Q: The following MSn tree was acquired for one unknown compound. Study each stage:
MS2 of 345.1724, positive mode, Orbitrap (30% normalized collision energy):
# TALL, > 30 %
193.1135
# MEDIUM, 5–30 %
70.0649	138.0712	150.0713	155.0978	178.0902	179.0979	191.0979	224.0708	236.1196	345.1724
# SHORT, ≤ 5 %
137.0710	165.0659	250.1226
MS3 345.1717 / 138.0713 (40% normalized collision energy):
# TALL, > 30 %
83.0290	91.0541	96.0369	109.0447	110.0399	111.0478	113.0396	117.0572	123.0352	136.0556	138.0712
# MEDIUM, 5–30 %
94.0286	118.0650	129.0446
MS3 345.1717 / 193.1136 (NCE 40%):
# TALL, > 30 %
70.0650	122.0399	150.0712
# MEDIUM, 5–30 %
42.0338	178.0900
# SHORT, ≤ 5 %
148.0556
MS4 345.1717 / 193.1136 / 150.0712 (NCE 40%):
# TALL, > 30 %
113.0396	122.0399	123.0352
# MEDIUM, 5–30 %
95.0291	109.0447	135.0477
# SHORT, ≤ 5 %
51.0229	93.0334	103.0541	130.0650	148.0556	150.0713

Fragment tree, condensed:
C18H22FN4O2+, minus C10H13N3O2 gives C8H9FN+
C18H22FN4O2+, minus C7H8N2O2 gives C11H14FN2+, minus C2H5N gives C9H9FN+
What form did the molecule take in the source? [M+H]+. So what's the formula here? C18H21FN4O2. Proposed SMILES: N(N=C(C)c1ccco1)C(=O)CN1CCN(c2ccc(F)cc2)CC1.
